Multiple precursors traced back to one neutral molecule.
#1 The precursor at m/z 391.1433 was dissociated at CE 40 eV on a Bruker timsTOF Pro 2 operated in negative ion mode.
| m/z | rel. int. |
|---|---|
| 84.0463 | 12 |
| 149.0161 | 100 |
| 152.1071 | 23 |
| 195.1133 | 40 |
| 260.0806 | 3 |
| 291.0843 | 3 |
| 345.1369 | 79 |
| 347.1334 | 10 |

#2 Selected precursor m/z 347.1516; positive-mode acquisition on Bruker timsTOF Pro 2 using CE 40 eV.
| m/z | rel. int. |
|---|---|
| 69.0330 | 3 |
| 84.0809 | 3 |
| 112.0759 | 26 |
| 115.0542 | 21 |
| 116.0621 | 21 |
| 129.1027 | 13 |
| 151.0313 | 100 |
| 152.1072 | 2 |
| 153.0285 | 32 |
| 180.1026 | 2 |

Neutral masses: 346.1451 from 391.1433 as [M+HCOO]-; 346.1443 from 347.1516 as [M+H]+.
Best-fit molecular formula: C19H23ClN2O2. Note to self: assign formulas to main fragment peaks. from the [M+HCOO]- precursor, 345.1369 C19H22ClN2O2-, 195.1133 C10H15N2O2-, 152.1071 C9H14NO-, 149.0161 C9H6Cl-, 84.0463 C4H6NO-. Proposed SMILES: O=C(NC1CCc2cc(Cl)ccc21)C1CCN(C(=O)C2CC2)CC1.
